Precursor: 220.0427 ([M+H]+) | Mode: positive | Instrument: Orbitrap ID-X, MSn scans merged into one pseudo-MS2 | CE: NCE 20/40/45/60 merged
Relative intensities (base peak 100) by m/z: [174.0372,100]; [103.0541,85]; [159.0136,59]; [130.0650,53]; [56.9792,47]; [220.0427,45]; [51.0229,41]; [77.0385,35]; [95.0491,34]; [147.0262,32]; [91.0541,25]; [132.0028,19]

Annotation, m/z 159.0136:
C9H5NS+
Elemental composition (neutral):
C11H9NO2S
What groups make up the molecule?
carboxylic acid, benzene ring, thiazole
Assigned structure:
Cc1ccc(-c2nc(C(=O)O)cs2)cc1
